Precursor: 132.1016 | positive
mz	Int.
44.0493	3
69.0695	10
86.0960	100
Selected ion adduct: [M+H]+
Uncharged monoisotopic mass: 131.0946
Formulas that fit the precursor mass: C6H13NO2 (-2.3 ppm)
MolecularFormula: C6H13NO2
Major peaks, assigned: 86.0960 C5H12N+; 69.0695 C5H9+; 44.0493 C2H6N+
NP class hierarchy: Amino acids and Peptides / Small peptides / Aminoacids
Tentative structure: CCC(C)C(N)C(=O)O
Annotated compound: l-isoleucine
Known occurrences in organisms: Caenorhabditis elegans, Homo sapiens, Escherichia coli, Vicia faba, among others
Instrument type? Orbitrap ID-X
Which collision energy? 20% (normalized)
